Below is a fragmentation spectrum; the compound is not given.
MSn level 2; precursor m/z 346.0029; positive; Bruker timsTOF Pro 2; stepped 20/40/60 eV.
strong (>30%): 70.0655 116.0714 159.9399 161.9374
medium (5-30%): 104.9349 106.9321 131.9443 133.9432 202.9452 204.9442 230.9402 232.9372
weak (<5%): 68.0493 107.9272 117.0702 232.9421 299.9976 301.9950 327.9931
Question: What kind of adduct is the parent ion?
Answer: [M+H]+
Question: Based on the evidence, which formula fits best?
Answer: C11H12BrN3O5
Question: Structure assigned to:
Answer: 1-[2-(5-bromo-2,4-dioxo-1,2,3,4-tetrahydropyrimidin-1-yl)acetyl]pyrrolidine-2-carboxylic acid
Question: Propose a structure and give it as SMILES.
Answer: O=C(O)C1CCCN1C(=O)Cn1cc(Br)c(=O)[nH]c1=O
